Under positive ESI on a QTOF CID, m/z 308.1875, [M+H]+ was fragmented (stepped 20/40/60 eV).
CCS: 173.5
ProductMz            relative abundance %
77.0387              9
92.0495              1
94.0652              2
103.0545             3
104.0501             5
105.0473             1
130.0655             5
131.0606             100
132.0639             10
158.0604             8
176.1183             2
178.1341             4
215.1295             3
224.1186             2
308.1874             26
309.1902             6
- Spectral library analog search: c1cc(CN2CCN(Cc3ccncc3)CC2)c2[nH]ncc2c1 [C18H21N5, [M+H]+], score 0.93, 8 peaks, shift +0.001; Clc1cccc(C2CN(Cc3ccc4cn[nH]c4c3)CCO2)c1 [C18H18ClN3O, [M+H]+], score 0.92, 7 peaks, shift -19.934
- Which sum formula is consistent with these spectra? C18H21N5
- Major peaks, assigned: 178.1341 C10H16N3+; 131.0606 C8H7N2+; 130.0655 C9H8N+; 104.0501 C7H6N+; 77.0387 C6H5+
- Any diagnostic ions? 77.0387 = phenyl
- Which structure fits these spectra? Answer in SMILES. c1cncc(CN2CCN(Cc3cccc4cn[nH]c34)CC2)c1
